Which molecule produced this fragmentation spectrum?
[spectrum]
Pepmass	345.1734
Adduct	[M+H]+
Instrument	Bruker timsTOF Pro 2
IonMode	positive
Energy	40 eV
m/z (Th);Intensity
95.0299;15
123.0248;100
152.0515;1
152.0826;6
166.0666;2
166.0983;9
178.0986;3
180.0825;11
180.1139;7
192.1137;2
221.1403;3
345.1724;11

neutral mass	344.1649
precursor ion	C18H22FN4O2+
fragments	180.0825 C10H11FNO+, 123.0248 C7H4FO+, 95.0299 C6H4F+
formula	C18H21FN4O2
rdbe	10
groups	amide, methoxy, aniline nitrogen, benzene ring, pyrimidine, aryl fluoride
smiles	c1(C)cc(OC)nc(N2CCCN(C(=O)c3cccc(F)c3)CC2)n1
